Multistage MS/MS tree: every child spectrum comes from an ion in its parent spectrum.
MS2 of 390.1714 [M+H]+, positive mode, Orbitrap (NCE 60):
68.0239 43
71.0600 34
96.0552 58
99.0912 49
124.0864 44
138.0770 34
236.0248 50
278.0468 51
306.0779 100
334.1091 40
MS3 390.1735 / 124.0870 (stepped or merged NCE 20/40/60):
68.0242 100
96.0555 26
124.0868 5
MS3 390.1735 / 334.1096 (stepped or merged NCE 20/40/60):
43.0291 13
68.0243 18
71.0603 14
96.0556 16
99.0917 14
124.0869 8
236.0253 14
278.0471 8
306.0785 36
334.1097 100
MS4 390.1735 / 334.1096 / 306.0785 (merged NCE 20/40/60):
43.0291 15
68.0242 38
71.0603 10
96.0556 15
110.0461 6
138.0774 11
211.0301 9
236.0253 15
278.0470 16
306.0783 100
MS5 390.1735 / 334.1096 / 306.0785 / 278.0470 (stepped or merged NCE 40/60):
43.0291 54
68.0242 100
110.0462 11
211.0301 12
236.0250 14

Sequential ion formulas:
C14H22F6N5O+, minus C4H8 gives C10H14F6N5O+, minus C2H4 gives C8H10F6N5O+, minus C2H4 gives C6H6F6N5O+
formula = C14H21F6N5O
smiles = CCC(C)Nc1nc(OC(C(F)(F)F)C(F)(F)F)nc(N(CC)CC)n1
